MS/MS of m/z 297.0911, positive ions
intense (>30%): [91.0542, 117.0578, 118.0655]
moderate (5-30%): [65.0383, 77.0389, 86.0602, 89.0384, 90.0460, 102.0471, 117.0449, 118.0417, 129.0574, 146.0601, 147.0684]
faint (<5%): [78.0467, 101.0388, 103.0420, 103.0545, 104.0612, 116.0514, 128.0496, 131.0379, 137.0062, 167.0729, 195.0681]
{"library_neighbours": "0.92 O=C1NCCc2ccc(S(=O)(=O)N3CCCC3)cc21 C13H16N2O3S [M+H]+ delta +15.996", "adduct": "[M+H]+", "candidate_formulas": "C8H11F3N6O3 (-2.2 ppm), C13H16N2O4S (+2.5 ppm), C11H18FO6P (+4.5 ppm), C10H14F2N2O6 (+6.2 ppm); 48 CHNOPSFCl formulas within 10 ppm", "formula": "C13H16N2O4S", "precursor_ion": "C13H17N2O4S+", "diagnostic_ions": "91.0542 = benzyl/tropylium, 77.0389 = phenyl", "rdbe": "7", "name": "7-(morpholine-4-sulfonyl)-1,2,3,4-tetrahydroisoquinolin-1-one", "smiles": "O=C1NCCc2ccc(S(=O)(=O)N3CCOCC3)cc21", "instrument": "Bruker timsTOF Pro 2", "collision_energy": "60 eV", "ccs": "169.3"}
